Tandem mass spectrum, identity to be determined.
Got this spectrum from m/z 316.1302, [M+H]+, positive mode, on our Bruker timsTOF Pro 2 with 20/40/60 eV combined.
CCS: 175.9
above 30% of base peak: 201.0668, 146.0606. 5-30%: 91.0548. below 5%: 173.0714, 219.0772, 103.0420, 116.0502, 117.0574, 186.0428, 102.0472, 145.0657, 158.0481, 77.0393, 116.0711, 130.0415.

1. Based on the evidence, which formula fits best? C16H17N3O4
2. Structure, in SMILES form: COc1ccc(-c2cc(C(=O)N(CC(=O)O)C3CC3)[nH]n2)cc1
